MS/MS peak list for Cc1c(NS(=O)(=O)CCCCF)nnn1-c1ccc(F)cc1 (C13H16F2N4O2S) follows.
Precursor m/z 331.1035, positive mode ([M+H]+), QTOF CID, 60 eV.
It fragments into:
(74.016 m/z, 3)
(75.023 m/z, 8) <C6H3+>
(95.030 m/z, 57) <C6H4F+>
(109.045 m/z, 3) <C7H6F+>
(122.041 m/z, 7)
(123.040 m/z, 3)
(136.057 m/z, 100)
(163.067 m/z, 5)
Ion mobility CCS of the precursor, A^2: 171.2
